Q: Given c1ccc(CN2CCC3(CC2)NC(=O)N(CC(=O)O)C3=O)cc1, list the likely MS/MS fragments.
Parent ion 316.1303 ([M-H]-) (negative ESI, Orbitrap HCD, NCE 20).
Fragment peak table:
mass | int | label
:--- | :--- | :---
84.0084 | 5 | 
258.1236 | 3 | C14H16N3O2-
272.1392 | 39 | C15H18N3O2-
316.1291 | 100 | C16H18N3O4-
